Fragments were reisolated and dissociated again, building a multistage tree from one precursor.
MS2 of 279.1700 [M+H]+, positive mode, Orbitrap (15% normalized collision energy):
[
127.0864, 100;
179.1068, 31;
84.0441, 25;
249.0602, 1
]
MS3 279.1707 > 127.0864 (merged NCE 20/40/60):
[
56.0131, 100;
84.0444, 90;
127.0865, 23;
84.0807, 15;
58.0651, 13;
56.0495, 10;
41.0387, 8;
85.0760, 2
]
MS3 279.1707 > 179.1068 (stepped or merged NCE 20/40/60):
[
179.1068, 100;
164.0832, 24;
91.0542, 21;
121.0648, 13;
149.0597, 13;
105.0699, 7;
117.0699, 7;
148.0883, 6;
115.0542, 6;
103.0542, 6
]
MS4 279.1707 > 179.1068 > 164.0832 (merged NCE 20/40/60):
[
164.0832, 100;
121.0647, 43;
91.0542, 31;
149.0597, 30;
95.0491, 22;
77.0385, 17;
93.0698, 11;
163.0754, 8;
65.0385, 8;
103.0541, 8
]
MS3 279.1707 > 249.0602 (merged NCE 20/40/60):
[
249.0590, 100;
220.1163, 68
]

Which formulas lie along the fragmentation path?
C15H23N2O3+ -(C9H12O2)-> C6H11N2O+
C15H23N2O3+ -(C4H8N2O)-> C11H15O2+ -(CH3)-> C10H12O2+
FORMULA	C15H22N2O3
SMILES	COc1cc(C)c(C(C)NC(=O)N2CCC2)cc1OC
